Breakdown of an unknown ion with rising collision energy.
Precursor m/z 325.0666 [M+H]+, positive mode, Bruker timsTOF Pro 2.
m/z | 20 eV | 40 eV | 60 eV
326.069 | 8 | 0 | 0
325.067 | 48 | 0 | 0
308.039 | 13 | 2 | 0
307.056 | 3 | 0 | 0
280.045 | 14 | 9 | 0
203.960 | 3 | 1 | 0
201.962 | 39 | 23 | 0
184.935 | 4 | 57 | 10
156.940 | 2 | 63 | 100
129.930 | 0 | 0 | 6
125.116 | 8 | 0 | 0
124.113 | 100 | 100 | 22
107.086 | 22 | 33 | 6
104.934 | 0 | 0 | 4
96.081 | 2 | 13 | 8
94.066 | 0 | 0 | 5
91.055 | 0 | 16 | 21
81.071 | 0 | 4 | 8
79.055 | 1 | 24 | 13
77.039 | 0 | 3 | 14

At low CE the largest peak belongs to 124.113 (C8H14N+); by high CE, 156.940 (C4H2BrN2+) is largest.
- Formula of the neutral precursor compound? C13H17BrN4O
- Give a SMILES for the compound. N(C(=O)c1ncc(Br)cn1)C1CCC2(CC1)CC2N
